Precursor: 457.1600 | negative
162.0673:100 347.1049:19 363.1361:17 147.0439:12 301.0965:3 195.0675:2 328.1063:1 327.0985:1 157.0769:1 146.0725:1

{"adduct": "[M-H]-", "formula": "C22H21F3N6O2", "class": "Anilides", "smiles": "C=CC(=O)Nc1cc(C)ccc1Nc1nc(Nc2cc(OC)ncc2C)ncc1C(F)(F)F", "instrument": "Orbitrap ID-X", "collision_energy": "NCE 60%"}
